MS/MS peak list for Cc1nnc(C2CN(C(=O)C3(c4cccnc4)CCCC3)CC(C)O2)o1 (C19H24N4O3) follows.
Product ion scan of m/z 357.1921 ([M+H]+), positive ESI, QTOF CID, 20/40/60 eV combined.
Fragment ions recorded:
m/z	intensità	assegnazione
146.0969	100.0	C10H12N+
357.1927	63.7	C19H25N4O3+
92.0497	41.6	C6H6N+
118.0654	8.8	C8H8N+
184.1085	5.7	C8H14N3O2+
144.0810	5.4	C10H10N+
117.0578	5.2	C8H7N+
131.0731	3.5	C9H9N+
130.0655	2.7	C9H8N+
100.0763	2.6	C5H10NO+
